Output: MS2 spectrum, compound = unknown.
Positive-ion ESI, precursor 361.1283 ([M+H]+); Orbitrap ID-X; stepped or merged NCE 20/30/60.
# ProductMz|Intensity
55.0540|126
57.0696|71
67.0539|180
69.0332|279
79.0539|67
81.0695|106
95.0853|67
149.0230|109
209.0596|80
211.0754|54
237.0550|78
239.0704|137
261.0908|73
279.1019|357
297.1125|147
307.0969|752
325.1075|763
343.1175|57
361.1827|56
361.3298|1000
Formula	C19H20O7
Smiles	CC1CC(=O)C2C(O)(C1)CC(O)C13OC21C(=O)c1cccc(O)c1C3O
